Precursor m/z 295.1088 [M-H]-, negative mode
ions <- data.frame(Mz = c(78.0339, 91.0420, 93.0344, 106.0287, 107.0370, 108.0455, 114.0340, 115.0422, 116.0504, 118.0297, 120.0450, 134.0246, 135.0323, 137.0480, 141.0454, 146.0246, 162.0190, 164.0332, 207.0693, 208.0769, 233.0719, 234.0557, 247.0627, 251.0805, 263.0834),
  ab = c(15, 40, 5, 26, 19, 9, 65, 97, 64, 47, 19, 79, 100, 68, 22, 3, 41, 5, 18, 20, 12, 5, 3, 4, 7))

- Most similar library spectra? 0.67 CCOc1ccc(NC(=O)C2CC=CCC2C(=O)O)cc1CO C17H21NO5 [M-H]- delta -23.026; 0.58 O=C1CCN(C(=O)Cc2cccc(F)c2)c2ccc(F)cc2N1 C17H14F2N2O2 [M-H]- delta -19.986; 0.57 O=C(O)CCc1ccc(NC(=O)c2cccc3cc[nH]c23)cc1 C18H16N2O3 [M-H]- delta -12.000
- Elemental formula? C17H16N2O3
- Putative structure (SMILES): c1(CO)cc(NC(=O)c2cccc3cc[nH]c23)ccc1OC
- Instrument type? Bruker timsTOF Pro 2
- CE: 60 eV
- CCS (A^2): 184.8
